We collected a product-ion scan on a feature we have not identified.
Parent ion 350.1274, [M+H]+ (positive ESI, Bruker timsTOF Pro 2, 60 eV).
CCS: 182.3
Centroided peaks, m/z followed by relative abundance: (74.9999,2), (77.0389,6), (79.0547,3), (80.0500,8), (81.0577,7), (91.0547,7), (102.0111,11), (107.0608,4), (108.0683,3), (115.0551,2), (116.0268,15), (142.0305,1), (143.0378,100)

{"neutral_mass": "349.1193", "precursor_ion": "C17H21ClN3O3+", "fragments": "143.0378 C6H8ClN2+, 91.0547 C7H7+, 81.0577 C5H7N+, 80.0500 C5H6N+, 77.0389 C6H5+", "diagnostic_ions": "91.0547 = benzyl/tropylium; 77.0389 = phenyl", "formula": "C17H20ClN3O3", "rdbe": "9", "groups": "amide, alcohol, benzene ring, pyrazole, aryl chloride", "smiles": "O=C(Cn1nc(C)c(Cl)c1C)N1CCOc2ccccc2C1CO"}
